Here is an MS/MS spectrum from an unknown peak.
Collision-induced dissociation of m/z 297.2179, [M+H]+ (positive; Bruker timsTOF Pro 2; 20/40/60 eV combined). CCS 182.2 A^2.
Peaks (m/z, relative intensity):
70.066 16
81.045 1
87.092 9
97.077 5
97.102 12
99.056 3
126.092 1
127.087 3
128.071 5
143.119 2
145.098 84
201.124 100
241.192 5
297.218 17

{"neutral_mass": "296.2100", "precursor_ion": "C16H29N2O3+", "fragments": "201.124 C9H17N2O3+, 145.098 C6H13N2O2+, 70.066 C4H8N+", "diagnostic_ions": "70.066 = pyrrolinium (proline/pyrrolidine immonium)", "formula": "C16H28N2O3", "rdbe": "4", "groups": "amide, pyrrolidine", "smiles": "CCC(=O)N1CCC(NC(=O)COC2CCCC(C)C2)C1"}
